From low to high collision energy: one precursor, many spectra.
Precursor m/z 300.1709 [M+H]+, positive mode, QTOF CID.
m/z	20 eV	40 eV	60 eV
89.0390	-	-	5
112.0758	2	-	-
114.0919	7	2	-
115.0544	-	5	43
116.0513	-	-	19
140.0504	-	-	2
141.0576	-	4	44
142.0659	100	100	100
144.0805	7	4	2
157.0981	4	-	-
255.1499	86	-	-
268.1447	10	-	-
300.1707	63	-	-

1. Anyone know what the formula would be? C17H21N3O2
2. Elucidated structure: C(OC)C1(C(N)=O)CCCN1Cc1ccc2ncccc2c1
3. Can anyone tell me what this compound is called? 2-(methoxymethyl)-1-[(quinolin-6-yl)methyl]pyrrolidine-2-carboxamide
